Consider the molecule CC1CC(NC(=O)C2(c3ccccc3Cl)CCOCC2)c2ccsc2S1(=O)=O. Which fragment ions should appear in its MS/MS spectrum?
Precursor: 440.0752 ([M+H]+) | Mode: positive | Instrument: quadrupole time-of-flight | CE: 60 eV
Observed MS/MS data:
103.0555 <12>
125.0163 <100>
129.0708 <13>
130.0785 <22>
135.0273 <30>
136.0349 <35>
137.0423 <14>
139.0318 <26>
141.0708 <14>
142.0787 <30>
151.0317 <27>
165.0477 <15>
Ion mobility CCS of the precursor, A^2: 187.9
